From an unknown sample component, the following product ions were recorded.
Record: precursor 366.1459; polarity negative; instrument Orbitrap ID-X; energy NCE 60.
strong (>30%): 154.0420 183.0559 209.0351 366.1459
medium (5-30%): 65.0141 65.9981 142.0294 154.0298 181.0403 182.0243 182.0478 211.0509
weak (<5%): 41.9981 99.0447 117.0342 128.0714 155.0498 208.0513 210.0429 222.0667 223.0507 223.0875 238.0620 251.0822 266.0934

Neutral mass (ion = [M-H]-): 366.1459 + 1.0073 = 367.1532 Da.
Within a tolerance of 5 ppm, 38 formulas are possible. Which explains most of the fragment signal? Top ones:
C20H21N3O4 -0.1 ppm, 100%
C10H19F2N9O4 +1.0 ppm, 93%
C13H21N9O2S -1.9 ppm, 81%
C14H22N7O3P +2.7 ppm, 81%
On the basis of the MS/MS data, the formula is C20H21N3O4 (-0.1 ppm; 12 rings and double bonds).
Fragment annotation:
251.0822 C15H11N2O2-, loss of C5H9NO2
211.0509 C12H7N2O2-, loss of C8H13NO2
209.0351 C12H5N2O2-, loss of C8H15NO2
183.0559 C11H7N2O-, loss of C9H13NO3
182.0478 C11H6N2O-, loss of C9H14NO3
181.0403 C11H5N2O-, loss of C9H15NO3
117.0342 C8H5O-, loss of C12H15N3O3
65.9981 C3NO-, loss of C17H20N2O3
65.0141 C3HN2-, loss of C17H19NO4
Interpreted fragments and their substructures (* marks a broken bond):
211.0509 *C(=O)c1cn[nH]c1-c1cc2ccccc2o1
209.0351 *C(=O)c1cn[nH]c1-c1cc2ccccc2o1
183.0559 *c1cn[nH]c1-c1cc2ccccc2o1
182.0478 *c1cn[nH]c1-c1cc2ccccc2o1
Hence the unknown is O=C(c1cn[nH]c1-c1cc2ccccc2o1)N1CCOC2(CCCOC2)C1, corresponding to C20H21N3O4.
